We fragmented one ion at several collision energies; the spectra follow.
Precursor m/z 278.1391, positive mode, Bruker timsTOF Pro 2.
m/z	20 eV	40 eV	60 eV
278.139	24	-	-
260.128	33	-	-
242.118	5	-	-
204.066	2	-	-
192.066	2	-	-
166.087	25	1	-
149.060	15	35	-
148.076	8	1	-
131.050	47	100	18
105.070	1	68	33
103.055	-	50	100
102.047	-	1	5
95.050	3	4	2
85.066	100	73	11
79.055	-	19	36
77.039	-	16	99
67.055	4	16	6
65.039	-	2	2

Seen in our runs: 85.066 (C5H9O+) tops the low-energy scan, 103.055 (C8H7+) tops the high-energy scan.
Q: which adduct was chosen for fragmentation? [M+H]+. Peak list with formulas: 260.128 C15H18NO3+; 166.087 C9H12NO2+; 149.060 C9H9O2+; 131.050 C9H7O+; 105.070 C8H9+; 103.055 C8H7+; 85.066 C5H9O+; 79.055 C6H7+. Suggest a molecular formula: C15H19NO4. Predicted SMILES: CC1CCC(C(=O)NCCc2ccc(C(=O)O)cc2)O1.
